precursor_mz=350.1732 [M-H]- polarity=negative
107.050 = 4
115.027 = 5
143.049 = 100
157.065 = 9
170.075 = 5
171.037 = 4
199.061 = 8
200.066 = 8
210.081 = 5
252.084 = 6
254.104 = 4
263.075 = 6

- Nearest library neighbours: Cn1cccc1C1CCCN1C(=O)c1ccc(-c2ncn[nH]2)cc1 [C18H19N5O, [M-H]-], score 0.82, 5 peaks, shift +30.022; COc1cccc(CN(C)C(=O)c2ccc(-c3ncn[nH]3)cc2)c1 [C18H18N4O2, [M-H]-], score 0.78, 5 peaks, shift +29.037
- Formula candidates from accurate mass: C18H21N7O (-0.8 ppm), C11H26N7O4P (+5.9 ppm), C12H23F2N7O3 (-7.3 ppm), C13H27FN5O3P (-8.8 ppm); 39 CHNOPSFCl formulas within 10 ppm
- What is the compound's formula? C18H21N7O
- Main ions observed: 254.104 C13H12N5O-; 210.081 C11H8N5-; 199.061 C10H7N4O-; 143.049 C10H7O-; 107.050 C7H7O-
- Annotated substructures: amide, tertiary amine, benzene ring, piperazine, imidazole
- Structure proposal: CN1CCN(C(=O)c2ccc(-c3ncn[nH]3)cc2)CC1c1nccn1C
- Instrument: Bruker timsTOF Pro 2
- CE: 60 eV
- CCS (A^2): 190.2
